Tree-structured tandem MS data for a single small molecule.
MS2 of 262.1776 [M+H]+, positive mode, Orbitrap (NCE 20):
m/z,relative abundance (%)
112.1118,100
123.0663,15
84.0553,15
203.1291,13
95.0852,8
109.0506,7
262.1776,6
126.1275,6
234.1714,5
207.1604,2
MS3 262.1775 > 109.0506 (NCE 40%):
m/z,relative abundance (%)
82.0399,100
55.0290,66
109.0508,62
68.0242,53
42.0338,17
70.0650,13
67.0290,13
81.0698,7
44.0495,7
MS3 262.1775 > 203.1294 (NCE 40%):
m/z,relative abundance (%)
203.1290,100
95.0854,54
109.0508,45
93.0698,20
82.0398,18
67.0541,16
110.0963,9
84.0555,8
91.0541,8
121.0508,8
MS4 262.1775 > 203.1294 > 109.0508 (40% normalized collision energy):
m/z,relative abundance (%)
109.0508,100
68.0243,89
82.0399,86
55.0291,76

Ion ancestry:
C12H20N7+ -(CH5N3)-> C11H15N4+
{"formula": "C12H19N7", "smiles": "CNC1(CNc2nccn3nnnc23)CCCCC1"}
